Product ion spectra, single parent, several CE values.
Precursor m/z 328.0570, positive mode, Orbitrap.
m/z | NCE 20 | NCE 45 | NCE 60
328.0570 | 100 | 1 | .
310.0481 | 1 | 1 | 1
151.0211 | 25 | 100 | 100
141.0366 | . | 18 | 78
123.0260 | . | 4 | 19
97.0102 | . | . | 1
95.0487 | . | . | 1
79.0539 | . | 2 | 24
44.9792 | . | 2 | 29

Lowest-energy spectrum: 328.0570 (C16H14N3OS2+) on top. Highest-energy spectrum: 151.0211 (C8H7OS+) on top.
1. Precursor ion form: [M+H]+
2. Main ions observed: 151.0211 C8H7OS+; 123.0260 C7H7S+; 79.0539 C6H7+; 44.9792 CHS+
3. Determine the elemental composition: C16H13N3OS2
4. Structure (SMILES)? c1cc(SC)cc(C(=O)Nc2nc(-c3ccccn3)cs2)c1
